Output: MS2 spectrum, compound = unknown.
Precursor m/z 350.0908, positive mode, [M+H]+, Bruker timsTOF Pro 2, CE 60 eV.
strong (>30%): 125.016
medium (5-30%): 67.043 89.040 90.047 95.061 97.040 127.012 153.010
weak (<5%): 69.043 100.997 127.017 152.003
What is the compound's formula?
C16H16ClN3O4
Canonical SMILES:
Cc1noc(COC2CN(C(=O)C3Cc4cc(Cl)ccc4O3)C2)n1
